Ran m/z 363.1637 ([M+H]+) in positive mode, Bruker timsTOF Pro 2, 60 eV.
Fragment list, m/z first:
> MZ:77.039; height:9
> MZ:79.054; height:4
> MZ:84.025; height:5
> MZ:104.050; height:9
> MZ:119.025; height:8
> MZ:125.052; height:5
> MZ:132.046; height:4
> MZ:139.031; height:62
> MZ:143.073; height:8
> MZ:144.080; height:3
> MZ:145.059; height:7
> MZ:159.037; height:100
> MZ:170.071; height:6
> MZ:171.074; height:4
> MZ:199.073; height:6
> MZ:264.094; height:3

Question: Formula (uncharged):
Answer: C18H20F2N4O2
Question: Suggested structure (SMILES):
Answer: Cc1ccc(C(=O)NCC2CC2)cc1NC(=O)c1ccnn1CC(F)F
